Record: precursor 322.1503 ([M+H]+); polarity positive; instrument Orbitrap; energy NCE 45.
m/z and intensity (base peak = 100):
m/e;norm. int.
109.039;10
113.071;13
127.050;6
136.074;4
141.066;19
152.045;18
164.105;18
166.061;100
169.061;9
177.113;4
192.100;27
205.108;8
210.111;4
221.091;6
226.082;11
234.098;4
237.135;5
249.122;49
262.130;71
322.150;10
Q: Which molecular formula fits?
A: C14H19N5O4
Q: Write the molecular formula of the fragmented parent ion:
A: C14H20N5O4+
Q: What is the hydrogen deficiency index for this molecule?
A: 8
Q: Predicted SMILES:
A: COC(=O)Cn1c(N2CCCC2)nc2c1c(=O)n(C)c(=O)n2C
